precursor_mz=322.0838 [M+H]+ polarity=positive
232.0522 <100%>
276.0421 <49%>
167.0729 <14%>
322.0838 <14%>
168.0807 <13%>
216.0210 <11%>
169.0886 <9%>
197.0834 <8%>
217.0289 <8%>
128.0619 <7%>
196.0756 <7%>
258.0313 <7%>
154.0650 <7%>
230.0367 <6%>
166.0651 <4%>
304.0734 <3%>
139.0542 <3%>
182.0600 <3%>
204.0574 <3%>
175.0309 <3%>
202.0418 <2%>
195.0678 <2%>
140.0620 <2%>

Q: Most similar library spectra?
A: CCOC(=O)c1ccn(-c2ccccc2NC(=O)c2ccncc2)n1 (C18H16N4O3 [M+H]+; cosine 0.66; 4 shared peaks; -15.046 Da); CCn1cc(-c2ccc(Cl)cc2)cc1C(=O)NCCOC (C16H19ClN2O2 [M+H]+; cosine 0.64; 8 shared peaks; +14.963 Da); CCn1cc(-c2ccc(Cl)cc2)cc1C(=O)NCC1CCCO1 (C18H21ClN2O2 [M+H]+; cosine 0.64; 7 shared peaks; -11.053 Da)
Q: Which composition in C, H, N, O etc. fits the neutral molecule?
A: C16H16ClNO4
Q: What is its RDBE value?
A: 9
Q: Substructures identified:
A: carboxylic acid, ester, benzene ring, aryl chloride
Q: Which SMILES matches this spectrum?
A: CCOC(=O)c1cc(-c2cc(Cl)ccc2C(=O)O)n(C)c1C
Q: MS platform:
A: Orbitrap ID-X, MSn scans merged into one pseudo-MS2
Q: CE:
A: merged NCE 15/20/40/60
